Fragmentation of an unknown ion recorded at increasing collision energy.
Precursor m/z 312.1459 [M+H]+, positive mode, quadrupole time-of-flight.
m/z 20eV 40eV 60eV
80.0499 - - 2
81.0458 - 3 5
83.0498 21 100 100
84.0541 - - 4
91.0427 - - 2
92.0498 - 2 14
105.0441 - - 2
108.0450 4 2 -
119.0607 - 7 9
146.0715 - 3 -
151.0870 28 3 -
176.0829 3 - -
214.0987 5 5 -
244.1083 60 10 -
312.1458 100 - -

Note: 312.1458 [C16H18N5O2+] is the top peak at low CE, replaced by 83.0498 [C5H7O+] once the energy is high.
formula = C16H17N5O2
smiles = Cc1cccnc1-c1nnc(C2OCCC2Cn2cccn2)o1
